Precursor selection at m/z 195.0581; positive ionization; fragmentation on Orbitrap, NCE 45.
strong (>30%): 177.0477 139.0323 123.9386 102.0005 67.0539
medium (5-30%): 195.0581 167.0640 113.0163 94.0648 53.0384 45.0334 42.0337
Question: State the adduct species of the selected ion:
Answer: [M+H-H2O]+
Question: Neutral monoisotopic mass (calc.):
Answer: 212.0619
Question: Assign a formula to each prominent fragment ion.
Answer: 177.0477 C9H9N2S+, 139.0323 C6H7N2S+, 113.0163 C4H5N2S+, 94.0648 C6H8N+, 67.0539 C5H7+, 53.0384 C4H5+, 45.0334 C2H5O+, 42.0337 C2H4N+
Question: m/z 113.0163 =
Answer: C4H5N2S+
Question: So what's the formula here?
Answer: C9H12N2O2S
Question: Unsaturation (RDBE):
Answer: 5
Question: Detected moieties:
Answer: carboxylic acid, piperidine, thiazole
Question: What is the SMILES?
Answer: O=C(O)C1CCCN(c2nccs2)C1
